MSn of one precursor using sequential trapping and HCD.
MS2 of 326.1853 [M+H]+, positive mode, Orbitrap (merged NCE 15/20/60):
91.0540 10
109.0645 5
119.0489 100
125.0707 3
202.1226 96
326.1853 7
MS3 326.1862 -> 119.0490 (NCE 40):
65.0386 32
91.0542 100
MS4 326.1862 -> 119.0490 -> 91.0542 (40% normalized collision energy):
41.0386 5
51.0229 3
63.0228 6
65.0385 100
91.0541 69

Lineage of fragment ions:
C19H24N3O2+ -(C11H17N3O)-> C8H7O+ -(CO)-> C7H7+
1. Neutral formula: C19H23N3O2
2. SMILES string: Cc1cc(C)nc(OC2CCCN(C(=O)c3ccccc3C)C2)n1
